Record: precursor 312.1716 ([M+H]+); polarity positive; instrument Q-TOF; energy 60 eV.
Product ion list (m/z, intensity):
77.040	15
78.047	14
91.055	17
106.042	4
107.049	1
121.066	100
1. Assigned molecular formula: C18H21N3O2
2. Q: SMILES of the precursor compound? COc1ccc(Cn2ccc(NC(=O)C3C4CCCC43)n2)cc1
